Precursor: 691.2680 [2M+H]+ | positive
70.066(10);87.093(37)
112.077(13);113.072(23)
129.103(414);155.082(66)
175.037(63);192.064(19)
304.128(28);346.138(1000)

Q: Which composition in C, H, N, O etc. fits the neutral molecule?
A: C15H18F3N3O3
Q: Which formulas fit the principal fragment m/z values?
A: 346.138 C15H19F3N3O3+, 129.103 C6H13N2O+, 87.093 C4H11N2+
Q: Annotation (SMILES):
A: N(Cc1cccc(OC(F)(F)F)c1)C(=O)NC1CCN(C(C)=O)C1
Q: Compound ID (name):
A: 3-[(3R)-1-acetylpyrrolidin-3-yl]-1-{[3-(trifluoromethoxy)phenyl]methyl}urea
Q: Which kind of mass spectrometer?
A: Bruker timsTOF Pro 2
Q: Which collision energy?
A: stepped 20/40/60 eV
Q: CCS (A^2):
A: 237.8
